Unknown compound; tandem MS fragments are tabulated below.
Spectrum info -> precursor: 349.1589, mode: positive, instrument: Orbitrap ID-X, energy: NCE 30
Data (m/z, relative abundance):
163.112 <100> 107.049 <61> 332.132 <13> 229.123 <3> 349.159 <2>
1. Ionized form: [M+H]+
2. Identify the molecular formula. C18H24N2O3S
3. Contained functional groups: imide, primary amine, thioether, benzene ring
4. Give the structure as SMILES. CCCCOc1ccc(CCC=C2SC(=O)N(CCN)C2=O)cc1
